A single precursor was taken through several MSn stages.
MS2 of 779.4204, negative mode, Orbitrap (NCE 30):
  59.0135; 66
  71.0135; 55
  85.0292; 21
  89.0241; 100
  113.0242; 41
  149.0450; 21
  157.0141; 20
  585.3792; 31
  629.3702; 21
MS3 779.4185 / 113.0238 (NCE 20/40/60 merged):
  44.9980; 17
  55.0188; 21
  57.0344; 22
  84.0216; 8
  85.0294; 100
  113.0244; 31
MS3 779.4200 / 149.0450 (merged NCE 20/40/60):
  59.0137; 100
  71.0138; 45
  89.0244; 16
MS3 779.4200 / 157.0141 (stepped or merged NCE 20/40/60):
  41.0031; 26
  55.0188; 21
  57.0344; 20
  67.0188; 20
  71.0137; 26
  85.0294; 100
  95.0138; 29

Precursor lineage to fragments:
C41H63O14-, minus C36H58O11 gives C5H5O3-
C41H63O14-, minus C36H54O9 gives C5H9O5-
C41H63O14-, minus C35H58O9 gives C6H5O5-
ADDUCT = [M-H]-
FORMULA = C41H64O14
SMILES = CC1(C)CCC2(C(=O)O)CCC3(C)C(=CCC4C5(C)CCC(OC6OC(C(=O)O)C(OC7OCC(O)C(O)C7O)C(O)C6O)C(C)(C)C5CCC43C)C2C1O
